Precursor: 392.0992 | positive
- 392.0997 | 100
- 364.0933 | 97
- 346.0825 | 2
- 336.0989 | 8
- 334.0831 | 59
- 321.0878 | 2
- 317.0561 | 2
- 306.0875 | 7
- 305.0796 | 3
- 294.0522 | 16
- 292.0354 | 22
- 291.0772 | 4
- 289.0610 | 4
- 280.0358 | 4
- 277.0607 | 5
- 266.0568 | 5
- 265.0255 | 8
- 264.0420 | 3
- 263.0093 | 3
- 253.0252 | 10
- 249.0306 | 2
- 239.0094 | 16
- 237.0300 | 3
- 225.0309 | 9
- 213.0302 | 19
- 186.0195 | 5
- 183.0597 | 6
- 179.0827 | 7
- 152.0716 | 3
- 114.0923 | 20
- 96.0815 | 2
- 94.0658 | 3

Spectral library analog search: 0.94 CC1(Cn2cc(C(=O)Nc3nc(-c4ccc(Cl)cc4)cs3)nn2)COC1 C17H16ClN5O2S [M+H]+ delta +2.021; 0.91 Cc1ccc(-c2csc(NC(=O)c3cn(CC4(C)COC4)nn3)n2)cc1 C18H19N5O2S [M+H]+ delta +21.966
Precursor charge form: [M+H]+
Candidate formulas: C17H15F2N5O2S (+1.2 ppm), C12H23Cl2N3O7 (+1.6 ppm), C19H16ClF2N3O2 (+5.1 ppm); 158 CHNOPSFCl formulas within 10 ppm
Which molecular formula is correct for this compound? C17H15F2N5O2S
What's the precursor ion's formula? C17H16F2N5O2S+
Major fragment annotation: 239.0094 C10H5F2N2OS+, 213.0302 C9H7F2N2S+
Structure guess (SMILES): CC1(Cn2cc(C(=O)Nc3nc(-c4cc(F)ccc4F)cs3)nn2)COC1
Which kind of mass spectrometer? Bruker timsTOF Pro 2
Which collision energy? 20 eV
CCS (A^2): 194.6
